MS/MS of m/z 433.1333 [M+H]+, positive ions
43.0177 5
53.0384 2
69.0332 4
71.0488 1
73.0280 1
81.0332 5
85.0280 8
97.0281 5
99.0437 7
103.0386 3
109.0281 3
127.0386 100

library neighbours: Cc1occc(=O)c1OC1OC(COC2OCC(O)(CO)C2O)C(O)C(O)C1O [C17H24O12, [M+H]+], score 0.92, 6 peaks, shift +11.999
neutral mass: 432.1268
formula: C18H24O12
smiles: Cc1occc(=O)c1OC1OC(COC(=O)CC(C)(O)CC(=O)O)C(O)C(O)C1O
name: Licoagroside B
main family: Fabaceae
instrument: Orbitrap ID-X
collision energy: NCE 60%
